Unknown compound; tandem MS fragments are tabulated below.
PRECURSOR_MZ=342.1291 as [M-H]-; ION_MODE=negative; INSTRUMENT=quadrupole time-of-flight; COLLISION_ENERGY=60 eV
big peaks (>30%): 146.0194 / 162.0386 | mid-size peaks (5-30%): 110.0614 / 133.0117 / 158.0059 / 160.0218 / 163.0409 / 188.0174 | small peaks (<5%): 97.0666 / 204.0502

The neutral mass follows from [M-H]- as 342.1291 + 1.0073 = 343.1364 Da.
Tolerance 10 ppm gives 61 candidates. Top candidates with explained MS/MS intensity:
C16H26NO3PS -2.1 ppm, 100%
C18H21N3O2S +2.7 ppm, 100%
C10H17N9O5 +3.2 ppm, 100%
C15H19F2N3O4 +5.9 ppm, 100%
Candidates C18H21N3O2S and C10H17N9O5 explain the spectrum equally; C18H21N3O2S is correct (+2.7 ppm, RDBE 10).
Identify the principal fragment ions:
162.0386 C9H8NS-, loss of C9H12N2O2
160.0218 C9H6NS-, loss of C9H14N2O2
158.0059 C9H4NS-, loss of C9H16N2O2
110.0614 C6H8NO-, loss of C12H12N2OS
These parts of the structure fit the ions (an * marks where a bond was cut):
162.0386 *c1cccc(-c2csc(*)n2)c1
160.0218 *c1cccc(-c2csc(*)n2)c1
158.0059 *c1cccc(-c2csc(*)n2)c1
110.0614 *C1CC(C)CC(=O)N1
What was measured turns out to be Cc1nc(-c2cccc(CNC(=O)C3CC(C)CC(=O)N3)c2)cs1, i.e. C18H21N3O2S.
